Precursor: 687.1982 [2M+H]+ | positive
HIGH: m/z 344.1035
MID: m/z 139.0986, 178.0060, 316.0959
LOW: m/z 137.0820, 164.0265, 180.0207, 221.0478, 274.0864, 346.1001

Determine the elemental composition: C15H14ClN7O
Annotated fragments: 139.0986 C6H11N4+, 137.0820 C6H9N4+
Ring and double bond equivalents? 12
Functional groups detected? amide, benzene ring, aryl chloride
Chemical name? 1-(2-chlorophenyl)-4-{3-methyl-5H,6H,7H,8H-[1,2,4]triazolo[4,3-a]pyrazine-7-carbonyl}-1H-1,2,3-triazole
Propose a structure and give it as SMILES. c1ccc(-n2cc(C(=O)N3CCn4c(C)nnc4C3)nn2)c(Cl)c1
Which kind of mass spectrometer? Bruker timsTOF Pro 2
Collision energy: stepped 20/40/60 eV
CCS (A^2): 240.3
